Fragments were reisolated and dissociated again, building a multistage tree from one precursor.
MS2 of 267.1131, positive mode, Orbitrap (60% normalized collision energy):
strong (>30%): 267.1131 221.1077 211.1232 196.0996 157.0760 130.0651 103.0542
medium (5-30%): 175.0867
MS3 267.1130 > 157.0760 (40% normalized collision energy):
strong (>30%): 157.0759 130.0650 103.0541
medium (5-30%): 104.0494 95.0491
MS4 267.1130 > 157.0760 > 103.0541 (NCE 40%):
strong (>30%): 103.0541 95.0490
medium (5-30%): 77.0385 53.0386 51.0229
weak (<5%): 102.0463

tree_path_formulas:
C16H15N2O2+ -(C6H6O2)-> C10H9N2+ -(C2H2N2)-> C8H7+
1. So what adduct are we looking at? [M+H]+
2. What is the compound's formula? C16H14N2O2
3. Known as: Tyrphostin AG1433
4. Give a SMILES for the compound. Cc1cc2ncc(-c3ccc(O)c(O)c3)nc2cc1C
